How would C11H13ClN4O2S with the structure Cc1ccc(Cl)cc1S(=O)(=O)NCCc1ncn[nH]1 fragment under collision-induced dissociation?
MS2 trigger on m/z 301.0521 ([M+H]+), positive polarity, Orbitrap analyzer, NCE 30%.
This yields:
83.0478 13 C3H5N3+
84.0555 3 C3H6N3+
96.0556 28 C4H6N3+
98.0964 6
109.0509 42 C4H5N4+
110.0186 2 C6H6S+
110.0587 100 C4H6N4+
111.0665 9 C4H7N4+
125.0153 33 C7H6Cl+
141.0103 17
143.0260 27
144.9874 13 C6H6ClS+
153.0215 21
170.9667 2 C7H4ClOS+
172.9825 33 C7H6ClOS+
175.0288 7 C4H7N4O2S+
188.9773 15 C7H6ClO2S+
235.0748 9
272.0260 5
301.0526 35 C11H14ClN4O2S+
